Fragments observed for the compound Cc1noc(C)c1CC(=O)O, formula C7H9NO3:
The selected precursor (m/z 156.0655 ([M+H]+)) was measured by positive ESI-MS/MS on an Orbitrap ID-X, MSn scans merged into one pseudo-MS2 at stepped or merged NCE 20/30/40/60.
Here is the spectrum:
dominant (> 30 %) at m/z 86.0597; 156.0654.
intermediate (5–30 %) at m/z 42.0337; 43.0177; 69.0332; 97.0282; 110.0598.
minor (≤ 5 %) at m/z 41.0384; 44.0493; 45.0333; 55.0176; 58.0648; 59.0488; 68.0492; 87.0437.
